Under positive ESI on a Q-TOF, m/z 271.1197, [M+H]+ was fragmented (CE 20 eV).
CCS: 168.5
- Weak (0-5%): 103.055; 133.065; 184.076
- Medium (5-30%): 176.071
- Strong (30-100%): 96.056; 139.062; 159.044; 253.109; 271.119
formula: C14H14N4O2
name: 5-methyl-N-[2-(4H-1,2,4-triazol-3-yl)ethyl]-1-benzofuran-2-carboxamide
smiles: Cc1ccc2oc(C(=O)NCCc3nnc[nH]3)cc2c1
